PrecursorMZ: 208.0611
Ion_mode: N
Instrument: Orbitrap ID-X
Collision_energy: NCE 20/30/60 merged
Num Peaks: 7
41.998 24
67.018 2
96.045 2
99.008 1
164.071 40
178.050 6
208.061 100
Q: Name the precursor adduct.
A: [M-H]-
Q: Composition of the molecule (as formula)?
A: C10H11NO4
Q: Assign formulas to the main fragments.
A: 178.050 C9H8NO3-, 164.071 C9H10NO2-, 41.998 CNO-
Q: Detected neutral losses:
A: CH2O (formaldehyde) to 178.050; CO2 (carbon dioxide) to 164.071
Q: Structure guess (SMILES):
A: O=C(O)C1CC(=O)N(Cc2ccco2)C1
